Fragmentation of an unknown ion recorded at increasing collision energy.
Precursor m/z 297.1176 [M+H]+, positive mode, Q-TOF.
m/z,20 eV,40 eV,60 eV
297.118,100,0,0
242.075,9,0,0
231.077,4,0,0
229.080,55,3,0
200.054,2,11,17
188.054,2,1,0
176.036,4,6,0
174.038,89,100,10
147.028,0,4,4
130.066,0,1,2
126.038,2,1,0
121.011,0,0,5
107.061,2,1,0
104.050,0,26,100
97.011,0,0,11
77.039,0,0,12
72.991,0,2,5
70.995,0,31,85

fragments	229.080 C13H13N2S+, 200.054 C12H10NS+, 174.038 C10H8NS+, 77.039 C6H5+
formula	C16H16N4S
smiles	n1cccn1C1CN(Cc2csc(-c3ccccc3)n2)C1
